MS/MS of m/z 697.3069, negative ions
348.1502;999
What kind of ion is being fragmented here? [2M-H]-
Identify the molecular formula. C16H23N5O2S
Which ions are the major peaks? 348.1502 C16H22N5O2S-
Which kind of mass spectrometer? Bruker timsTOF Pro 2
Energy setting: 20 eV
Collision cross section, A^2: 248.7
